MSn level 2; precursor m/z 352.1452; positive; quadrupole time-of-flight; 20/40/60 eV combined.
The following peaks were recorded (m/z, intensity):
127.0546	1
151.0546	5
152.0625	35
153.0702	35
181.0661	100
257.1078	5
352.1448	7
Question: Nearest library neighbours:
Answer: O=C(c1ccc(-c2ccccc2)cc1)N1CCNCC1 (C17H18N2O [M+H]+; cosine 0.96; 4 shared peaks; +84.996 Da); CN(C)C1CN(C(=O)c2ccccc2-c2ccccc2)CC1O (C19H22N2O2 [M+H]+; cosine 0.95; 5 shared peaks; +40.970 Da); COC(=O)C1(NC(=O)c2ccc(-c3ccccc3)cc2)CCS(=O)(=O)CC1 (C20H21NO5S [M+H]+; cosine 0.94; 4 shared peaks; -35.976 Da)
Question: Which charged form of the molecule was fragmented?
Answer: [M+H]+
Question: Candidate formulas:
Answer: C23H17N3O (+2.2 ppm), C14H24Cl2FN5 (-3.9 ppm), C20H21N3OS (-7.4 ppm), C16H22N3O4P (+8.9 ppm); 62 CHNOPSFCl formulas within 10 ppm
Question: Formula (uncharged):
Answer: C23H17N3O
Question: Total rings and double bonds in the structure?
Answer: 17
Question: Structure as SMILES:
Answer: O=C(c1ccc(-c2ccccc2)cc1)N(c1ccccn1)c1ccccn1
